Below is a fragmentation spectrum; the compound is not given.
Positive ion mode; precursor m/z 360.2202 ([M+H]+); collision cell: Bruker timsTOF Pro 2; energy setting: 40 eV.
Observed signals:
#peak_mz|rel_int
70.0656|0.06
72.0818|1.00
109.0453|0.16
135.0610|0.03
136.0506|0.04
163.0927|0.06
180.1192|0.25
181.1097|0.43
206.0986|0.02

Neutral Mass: 359.2121
Precursor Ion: C19H27FN5O+
Fragments: 181.1097 C8H13N4O+; 180.1192 C11H15FN+; 109.0453 C7H6F+; 72.0818 C4H10N+; 70.0656 C4H8N+
Diagnostic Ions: 109.0453 = fluorobenzyl, 70.0656 = pyrrolinium (proline/pyrrolidine immonium)
Formula: C19H26FN5O
Rdbe: 9
Groups: tertiary amine, urea, benzene ring, pyrrolidine, pyrazole, aryl fluoride
Smiles: CN(C)CCn1ccc(NC(=O)N2CCCC2Cc2ccc(F)cc2)n1
